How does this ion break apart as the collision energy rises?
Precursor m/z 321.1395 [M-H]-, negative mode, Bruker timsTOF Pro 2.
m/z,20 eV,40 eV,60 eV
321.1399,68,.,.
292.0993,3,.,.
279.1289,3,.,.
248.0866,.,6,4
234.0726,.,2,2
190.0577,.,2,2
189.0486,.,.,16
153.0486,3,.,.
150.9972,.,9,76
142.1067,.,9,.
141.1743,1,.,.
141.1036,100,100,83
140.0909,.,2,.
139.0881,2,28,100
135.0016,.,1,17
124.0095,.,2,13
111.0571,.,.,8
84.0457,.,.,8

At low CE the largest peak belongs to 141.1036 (C7H13N2O-); by high CE, 139.0881 (C7H11N2O-) is largest.
{"formula": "C15H22N4O2S", "smiles": "CCSc1ccc(NC(=O)N2CCCC(NC(C)=O)C2)cn1"}
